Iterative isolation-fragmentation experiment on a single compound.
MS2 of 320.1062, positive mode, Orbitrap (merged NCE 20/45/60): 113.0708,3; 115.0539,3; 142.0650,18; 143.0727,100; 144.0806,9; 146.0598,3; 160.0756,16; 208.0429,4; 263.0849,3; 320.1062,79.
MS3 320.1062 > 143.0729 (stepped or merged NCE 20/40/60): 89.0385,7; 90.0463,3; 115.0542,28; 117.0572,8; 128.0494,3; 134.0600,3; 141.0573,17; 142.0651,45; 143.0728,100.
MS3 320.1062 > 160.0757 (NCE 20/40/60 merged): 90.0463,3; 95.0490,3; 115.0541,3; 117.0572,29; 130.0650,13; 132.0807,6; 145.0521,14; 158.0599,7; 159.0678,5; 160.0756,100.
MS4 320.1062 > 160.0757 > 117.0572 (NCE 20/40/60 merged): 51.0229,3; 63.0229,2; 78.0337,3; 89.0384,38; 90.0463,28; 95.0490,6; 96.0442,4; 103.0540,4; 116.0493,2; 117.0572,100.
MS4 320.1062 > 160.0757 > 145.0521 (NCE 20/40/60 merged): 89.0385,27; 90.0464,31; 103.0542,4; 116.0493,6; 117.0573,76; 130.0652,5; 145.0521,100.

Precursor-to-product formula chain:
C15H18N3O3S+ -(C5H9N2O3S)-> C10H9N+
1. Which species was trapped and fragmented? [M+H]+
2. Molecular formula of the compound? C15H17N3O3S
3. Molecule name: N,8-dimethyl-N-(2-oxopyrrolidin-3-yl)quinoline-5-sulfonamide
4. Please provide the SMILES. Cc1ccc(S(=O)(=O)N(C)C2CCNC2=O)c2cccnc12
